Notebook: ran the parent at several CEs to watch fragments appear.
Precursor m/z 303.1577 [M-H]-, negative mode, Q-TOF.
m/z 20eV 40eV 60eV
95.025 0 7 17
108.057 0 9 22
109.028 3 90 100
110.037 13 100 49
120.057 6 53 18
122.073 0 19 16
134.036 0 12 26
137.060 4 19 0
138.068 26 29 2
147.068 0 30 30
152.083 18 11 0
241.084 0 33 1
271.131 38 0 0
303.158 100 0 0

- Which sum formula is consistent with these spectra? C14H20N6O2
- Output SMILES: CCOc1cncc(N2CC(OC)CC2c2nc(C)n[nH]2)n1
- Proposed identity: 2-ethoxy-6-[(2S,4R)-4-methoxy-2-(3-methyl-1H-1,2,4-triazol-5-yl)pyrrolidin-1-yl]pyrazine
